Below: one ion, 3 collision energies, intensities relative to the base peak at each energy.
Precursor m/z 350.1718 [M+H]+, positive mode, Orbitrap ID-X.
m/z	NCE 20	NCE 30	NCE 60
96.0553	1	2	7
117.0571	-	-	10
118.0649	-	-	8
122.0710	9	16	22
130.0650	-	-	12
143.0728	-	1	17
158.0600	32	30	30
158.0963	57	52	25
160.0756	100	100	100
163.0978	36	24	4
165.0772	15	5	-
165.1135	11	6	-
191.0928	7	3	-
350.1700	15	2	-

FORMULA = C18H19N7O
SMILES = Cc1ccc(-n2cc(C(=O)N3CCN(c4ncccn4)CC3)nn2)cc1
